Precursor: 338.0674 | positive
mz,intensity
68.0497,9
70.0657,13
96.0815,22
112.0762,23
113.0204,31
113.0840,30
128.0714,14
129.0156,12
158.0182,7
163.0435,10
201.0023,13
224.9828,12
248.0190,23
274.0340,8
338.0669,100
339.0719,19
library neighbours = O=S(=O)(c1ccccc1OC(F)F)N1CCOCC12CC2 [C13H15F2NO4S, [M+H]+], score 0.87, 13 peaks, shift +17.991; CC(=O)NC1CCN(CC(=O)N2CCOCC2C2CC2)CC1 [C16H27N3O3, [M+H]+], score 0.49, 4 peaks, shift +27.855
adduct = [M+H]+
candidate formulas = C13H14F3NO4S (+1.7 ppm), C10H22Cl2FN3S2 (-4.4 ppm), C9H16ClF3N3O3P (+9.3 ppm); 94 CHNOPSFCl formulas within 10 ppm
formula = C13H14F3NO4S
smiles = O=S(=O)(c1cc(F)ccc1OC(F)F)N1CCOCC12CC2
instrument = Bruker timsTOF Pro 2
collision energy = stepped 20/40/60 eV
ccs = 159.9
